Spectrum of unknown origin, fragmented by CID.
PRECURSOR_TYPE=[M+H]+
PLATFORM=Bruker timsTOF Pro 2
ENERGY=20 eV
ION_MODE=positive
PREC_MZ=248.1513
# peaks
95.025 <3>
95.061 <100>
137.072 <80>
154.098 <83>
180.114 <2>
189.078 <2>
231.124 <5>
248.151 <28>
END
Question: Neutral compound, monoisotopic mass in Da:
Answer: 247.1433
Question: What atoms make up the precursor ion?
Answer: C12H18N5O+
Question: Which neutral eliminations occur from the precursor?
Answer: H3N (ammonia) to 231.124
Question: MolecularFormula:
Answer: C12H17N5O
Question: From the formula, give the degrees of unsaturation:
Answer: 7
Question: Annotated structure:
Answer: c1c[nH]c(C(C)NC(=O)c2ccn(C(C)C)n2)n1
